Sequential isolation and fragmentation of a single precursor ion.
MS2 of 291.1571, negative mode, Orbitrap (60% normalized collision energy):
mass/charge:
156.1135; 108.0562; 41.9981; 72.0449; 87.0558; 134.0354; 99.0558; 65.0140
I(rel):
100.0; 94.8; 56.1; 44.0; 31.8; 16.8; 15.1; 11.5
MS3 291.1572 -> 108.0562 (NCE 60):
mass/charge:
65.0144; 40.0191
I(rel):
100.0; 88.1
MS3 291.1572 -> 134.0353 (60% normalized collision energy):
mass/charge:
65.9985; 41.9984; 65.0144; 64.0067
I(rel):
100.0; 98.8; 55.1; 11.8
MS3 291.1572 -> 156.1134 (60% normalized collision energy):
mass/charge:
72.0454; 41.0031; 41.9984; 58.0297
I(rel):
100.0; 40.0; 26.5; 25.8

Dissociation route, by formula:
C13H19N6O2- -(C8H13N3O2)-> C5H6N3-
C13H19N6O2- -(C7H15N3O)-> C6H4N3O-
C13H19N6O2- -(C6H5N3O)-> C7H14N3O-
adduct	[M-H]-
formula	C13H20N6O2
smiles	CNC(=O)CN1CCN(C(=O)Nc2ccnnc2C)CC1
